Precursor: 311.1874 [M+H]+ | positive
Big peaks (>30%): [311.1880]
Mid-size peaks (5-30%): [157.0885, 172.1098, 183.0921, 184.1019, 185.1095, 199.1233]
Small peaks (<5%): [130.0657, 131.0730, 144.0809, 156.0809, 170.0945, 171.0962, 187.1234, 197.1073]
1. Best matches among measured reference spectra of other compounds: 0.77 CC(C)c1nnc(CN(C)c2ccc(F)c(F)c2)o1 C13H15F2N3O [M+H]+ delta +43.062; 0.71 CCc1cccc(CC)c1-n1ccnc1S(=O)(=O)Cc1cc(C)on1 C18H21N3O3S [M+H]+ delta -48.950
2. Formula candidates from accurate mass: C18H22N4O (+2.5 ppm), C8H23FN10S (-3.4 ppm), C18H30S2 (+4.0 ppm); 23 CHNOPSFCl formulas within 10 ppm
3. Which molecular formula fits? C18H22N4O
4. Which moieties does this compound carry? urea, benzene ring, pyridine, piperazine
5. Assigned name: 7-(3-ethyl-2-methylquinolin-4-yl)-octahydroimidazo[1,5-a]pyrazin-3-one
6. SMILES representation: CCc1c(C)nc2ccccc2c1N1CCN2C(=O)NCC2C1
7. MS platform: Bruker timsTOF Pro 2
8. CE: stepped 20/40/60 eV
9. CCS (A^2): 176.1
